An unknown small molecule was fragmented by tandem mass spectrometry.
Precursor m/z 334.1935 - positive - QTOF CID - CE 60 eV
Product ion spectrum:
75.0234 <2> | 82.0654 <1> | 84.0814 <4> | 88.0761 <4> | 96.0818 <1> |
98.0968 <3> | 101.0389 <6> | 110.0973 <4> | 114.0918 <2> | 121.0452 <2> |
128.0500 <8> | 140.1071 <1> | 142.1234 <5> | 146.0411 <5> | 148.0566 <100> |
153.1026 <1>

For [M+H]+ the neutral molecule weighs 334.1935 - 1.0073 = 333.1862.
The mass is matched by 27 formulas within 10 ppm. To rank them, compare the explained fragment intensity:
C18H24FN3O2 +2.9 ppm, 100%
C13H27N5O3S +8.3 ppm, 94%
C23H24FN -9.2 ppm, 91%
C16H32NO2PS -8.7 ppm, 87%
Best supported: C18H24FN3O2, mass error +2.9 ppm, RDBE 8.
Diagnostic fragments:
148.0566 C9H7FN+, loss of C9H18N2O2
146.0411 C9H5FN+, loss of C9H20N2O2
142.1234 C8H16NO+, loss of C10H9FN2O
128.0500 C9H6N+, loss of C9H19FN2O2
110.0973 C7H12N+, loss of C11H13FN2O2
101.0389 C8H5+, loss of C10H20FN3O2
88.0761 C4H10NO+, loss of C14H15FN2O
84.0814 C5H10N+, loss of C13H15FN2O2; tetrahydropyridinium (piperidine type)
Structural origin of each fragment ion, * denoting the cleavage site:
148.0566 *Cc1c[nH]c2cc(F)ccc12
146.0411 *Cc1c[nH]c2cc(F)ccc12
142.1234 *C1CCN(CCOC)CC1
128.0500 *Cc1c[nH]c2cc(*)ccc12
What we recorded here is 2-(6-fluoro-1H-indol-3-yl)-N-[1-(2-methoxyethyl)piperidin-4-yl]acetamide, with formula C18H24FN3O2 and SMILES COCCN1CCC(NC(=O)Cc2c[nH]c3cc(F)ccc23)CC1.
